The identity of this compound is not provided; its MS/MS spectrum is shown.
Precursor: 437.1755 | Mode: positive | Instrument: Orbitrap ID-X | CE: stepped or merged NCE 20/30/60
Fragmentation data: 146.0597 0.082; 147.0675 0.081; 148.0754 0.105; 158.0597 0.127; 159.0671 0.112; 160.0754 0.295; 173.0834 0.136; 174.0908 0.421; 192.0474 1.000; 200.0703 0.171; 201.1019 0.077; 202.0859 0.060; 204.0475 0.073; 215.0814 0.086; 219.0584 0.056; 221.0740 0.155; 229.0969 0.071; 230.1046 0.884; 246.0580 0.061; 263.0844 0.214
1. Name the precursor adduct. [M+H]+
2. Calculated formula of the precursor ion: C22H25N6O2S+
3. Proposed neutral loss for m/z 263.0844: C9H10N4
4. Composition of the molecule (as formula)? C22H24N6O2S
5. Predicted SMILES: CCc1ccccc1-n1nnnc1SCC(=O)NCCc1c[nH]c2cc(OC)ccc12
